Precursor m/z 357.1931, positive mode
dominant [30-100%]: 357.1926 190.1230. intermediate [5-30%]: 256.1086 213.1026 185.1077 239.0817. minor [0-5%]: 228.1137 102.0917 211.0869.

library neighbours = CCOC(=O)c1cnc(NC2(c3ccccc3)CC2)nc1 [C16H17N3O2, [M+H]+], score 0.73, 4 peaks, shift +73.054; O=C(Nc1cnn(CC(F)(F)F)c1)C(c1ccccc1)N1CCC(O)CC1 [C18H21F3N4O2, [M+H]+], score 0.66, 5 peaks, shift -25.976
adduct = [M+H]+
neutral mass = 356.1848
candidate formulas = C19H24N4O3 (+2.8 ppm), C16H28ClF3N2O (+4.5 ppm), C24H24N2O (-8.5 ppm), C13H29FN4O4S (-9.9 ppm); 49 CHNOPSFCl formulas within 10 ppm
formula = C19H24N4O3
fragments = 256.1086 C14H14N3O2+; 213.1026 C13H13N2O+; 190.1230 C12H16NO+
smiles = Cn1cc(NC(=O)C(c2ccccc2)N2CCC(O)CC2)cc1C(N)=O
instrument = Bruker timsTOF Pro 2
collision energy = 20 eV
ccs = 189.2
